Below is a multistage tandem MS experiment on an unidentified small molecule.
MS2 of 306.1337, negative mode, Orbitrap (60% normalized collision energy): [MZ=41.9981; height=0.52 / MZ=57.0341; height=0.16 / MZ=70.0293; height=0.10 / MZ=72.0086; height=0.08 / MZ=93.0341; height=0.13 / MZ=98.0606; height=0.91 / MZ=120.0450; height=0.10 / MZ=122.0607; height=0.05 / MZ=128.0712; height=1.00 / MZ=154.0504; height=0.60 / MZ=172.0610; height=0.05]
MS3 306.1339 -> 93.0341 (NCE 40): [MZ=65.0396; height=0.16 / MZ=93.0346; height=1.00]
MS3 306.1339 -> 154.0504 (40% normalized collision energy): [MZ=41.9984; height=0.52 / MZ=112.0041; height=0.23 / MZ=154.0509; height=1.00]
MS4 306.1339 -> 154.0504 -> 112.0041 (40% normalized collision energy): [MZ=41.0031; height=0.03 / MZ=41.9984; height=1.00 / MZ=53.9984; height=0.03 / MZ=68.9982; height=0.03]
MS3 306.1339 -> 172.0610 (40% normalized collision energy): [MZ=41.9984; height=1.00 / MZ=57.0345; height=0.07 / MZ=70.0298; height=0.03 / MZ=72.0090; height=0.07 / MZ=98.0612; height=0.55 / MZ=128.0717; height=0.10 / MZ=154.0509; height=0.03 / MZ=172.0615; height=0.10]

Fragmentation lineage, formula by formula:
C16H20NO5- -(C10H15NO4)-> C6H5O-
C16H20NO5- -(C9H12O2)-> C7H8NO3- -(C3H6)-> C4H2NO3-
C16H20NO5- -(C9H10O)-> C7H10NO4-
What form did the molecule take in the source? [M-H]-. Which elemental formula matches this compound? C16H21NO5. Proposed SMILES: CCOc1ccccc1CNC(=O)C1CC(C)C(C(=O)O)O1. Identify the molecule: rac-(2R,3R,5R)-5-{[(2-ethoxyphenyl)methyl]carbamoyl}-3-methyloxolane-2-carboxylic acid.
